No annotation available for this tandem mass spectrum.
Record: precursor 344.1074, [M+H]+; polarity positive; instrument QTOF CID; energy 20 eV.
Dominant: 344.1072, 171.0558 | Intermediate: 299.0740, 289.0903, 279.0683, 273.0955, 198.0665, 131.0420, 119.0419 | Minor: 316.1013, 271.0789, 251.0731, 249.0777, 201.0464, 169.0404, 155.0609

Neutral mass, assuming [M+H]+: 344.1074 - 1.0073 = 343.1001 Da.
Elemental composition C15H11F2N7O (+2.4 ppm, RDBE 13), picked from 77 formulas within 10 ppm.
Working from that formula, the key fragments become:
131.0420 C5H5F2N2+, loss of C10H7N5O
119.0419 C4H5F2N2+, loss of C11H7N5O
Matched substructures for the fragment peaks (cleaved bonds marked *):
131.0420 *Cc1nccn1C(F)F
119.0419 *c1nccn1C(F)F
What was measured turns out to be n1cc2c(=O)n(Cc3nccn3C(F)F)nnc2n1-c1ccccc1, i.e. C15H11F2N7O.
